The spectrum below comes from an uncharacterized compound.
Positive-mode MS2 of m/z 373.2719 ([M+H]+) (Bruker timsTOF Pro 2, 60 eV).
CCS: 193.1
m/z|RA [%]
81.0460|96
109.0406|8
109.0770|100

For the [M+H]+ case the neutral comes to 373.2719 - 1.0073 = 372.2646 Da.
Of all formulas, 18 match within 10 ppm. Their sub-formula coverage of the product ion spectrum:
C17H33FN6O2 -0.7 ppm, 100%
C18H37N4O2P -2.1 ppm, 100%
C20H32N6O +2.3 ppm, 100%
C19H37ClN4O -2.6 ppm, 100%
Tie-break: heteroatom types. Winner C20H32N6O (+2.3 ppm, RDBE 8); runner-up C17H33FN6O2 needs more element kinds.
The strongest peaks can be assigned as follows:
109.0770 C6H9N2+, loss of C14H24N4O
109.0406 C5H5N2O+, loss of C15H28N4
81.0460 C4H5N2+, loss of C16H28N4O
Pretty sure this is n1cc(CN2CCCN(C(=O)c3cc(C)n(C(C)CC)n3)CC2)cn1CC - formula checks out as C20H32N6O.
